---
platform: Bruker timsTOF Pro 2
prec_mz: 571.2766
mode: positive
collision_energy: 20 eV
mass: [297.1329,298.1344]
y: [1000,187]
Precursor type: [2M+Na]+
Candidate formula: C14H18N4O2
Assigned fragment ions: 297.1329 C14H18N4NaO2+
